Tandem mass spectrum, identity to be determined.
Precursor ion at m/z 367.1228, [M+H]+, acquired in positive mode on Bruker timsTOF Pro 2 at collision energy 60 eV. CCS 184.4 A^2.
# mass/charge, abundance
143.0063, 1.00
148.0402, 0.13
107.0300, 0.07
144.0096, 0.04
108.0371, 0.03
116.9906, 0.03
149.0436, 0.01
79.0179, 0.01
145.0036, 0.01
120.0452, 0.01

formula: C18H20ClFN2O3
smiles: CCOC(=O)c1[nH]c(C)c(C(=O)N(C)Cc2c(F)cccc2Cl)c1C
name: ethyl 4-{[(2-chloro-6-fluorophenyl)methyl](methyl)carbamoyl}-3,5-dimethyl-1H-pyrrole-2-carboxylate
